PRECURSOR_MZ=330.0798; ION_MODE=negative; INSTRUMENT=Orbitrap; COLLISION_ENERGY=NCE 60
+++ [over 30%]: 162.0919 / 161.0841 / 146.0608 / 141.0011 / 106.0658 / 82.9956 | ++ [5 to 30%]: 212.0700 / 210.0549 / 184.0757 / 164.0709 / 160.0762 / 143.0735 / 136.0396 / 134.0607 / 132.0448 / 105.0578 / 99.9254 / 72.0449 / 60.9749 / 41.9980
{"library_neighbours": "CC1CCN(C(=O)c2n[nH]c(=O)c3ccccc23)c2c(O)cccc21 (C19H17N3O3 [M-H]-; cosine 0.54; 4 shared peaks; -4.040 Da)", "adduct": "[M-H]-", "formula": "C17H17NO4S", "smiles": "CCC(=O)Nc1cc(C(=O)OCC(=O)c2cccs2)ccc1C"}
